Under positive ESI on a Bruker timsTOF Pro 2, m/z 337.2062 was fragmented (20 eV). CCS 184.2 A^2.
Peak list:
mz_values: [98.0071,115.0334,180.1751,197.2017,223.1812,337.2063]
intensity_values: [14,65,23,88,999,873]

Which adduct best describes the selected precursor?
[M+H]+
Theoretical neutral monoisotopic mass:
336.1984
Parent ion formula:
C17H29N4OS+
Q: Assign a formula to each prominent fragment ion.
223.1812 C13H23N2O+; 197.2017 C12H25N2+; 115.0334 C4H7N2S+
Which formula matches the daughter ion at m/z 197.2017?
C12H25N2+
To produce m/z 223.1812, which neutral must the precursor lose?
C4H6N2S
What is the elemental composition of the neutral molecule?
C17H28N4OS
Unsaturation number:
6
Groups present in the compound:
tertiary amine, urea, piperidine, thiazole
Structure, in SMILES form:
O=C(NCc1cscn1)NC1CCN(CC2CCCCC2)CC1
